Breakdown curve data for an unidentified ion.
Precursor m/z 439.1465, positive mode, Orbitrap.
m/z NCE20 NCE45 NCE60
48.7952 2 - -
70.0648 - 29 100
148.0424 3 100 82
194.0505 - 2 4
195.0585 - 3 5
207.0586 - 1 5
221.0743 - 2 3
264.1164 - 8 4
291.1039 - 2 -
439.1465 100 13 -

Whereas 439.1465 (C19H27N4O4S2+) is the most intense fragment under gentle conditions, 70.0648 (C4H8N+) prevails under harsh ones.
ADDUCT	[M+H]+
FRAGMENTS	148.0424 C5H10NO2S+, 70.0648 C4H8N+
FORMULA	C19H26N4O4S2
SMILES	CS(=O)(=O)N1CCCC1C(=O)N1CCN(c2nc3c(OC)ccc(C)c3s2)CC1
